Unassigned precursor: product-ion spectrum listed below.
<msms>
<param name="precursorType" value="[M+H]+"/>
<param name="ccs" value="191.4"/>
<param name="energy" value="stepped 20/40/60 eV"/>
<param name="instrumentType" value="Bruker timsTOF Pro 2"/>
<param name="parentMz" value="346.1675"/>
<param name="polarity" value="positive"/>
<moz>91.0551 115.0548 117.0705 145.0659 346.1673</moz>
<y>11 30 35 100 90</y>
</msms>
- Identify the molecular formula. C20H19N5O
- Substructures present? amide, benzene ring, pyridine
- Propose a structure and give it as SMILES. O=C(c1ccc2c(c1)CCC2)N1CCn2c(nnc2-c2cccnc2)C1
